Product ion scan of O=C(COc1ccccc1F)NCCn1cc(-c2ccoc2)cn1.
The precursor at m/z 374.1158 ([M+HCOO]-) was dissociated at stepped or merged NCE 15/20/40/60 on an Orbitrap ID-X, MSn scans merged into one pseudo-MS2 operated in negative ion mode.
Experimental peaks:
+++ (above 30% of base peak): 44.9976, 133.0406 [C7H5N2O-], 280.1091 [C16H14N3O2-]
++ (5-30%): 92.0505, 111.0248 [C6H4FO-], 132.0328 [C7H4N2O-], 148.0402 [C8H6NO2-], 308.1043 [C17H14N3O3-]
+ (below 5%): 67.0188 [C4H3O-], 77.0396 [C6H5-], 79.0189, 95.0503 [C6H7O-], 104.0380 [C6H4N2-], 120.0454 [C7H6NO-], 328.1096 [C17H15FN3O3-]
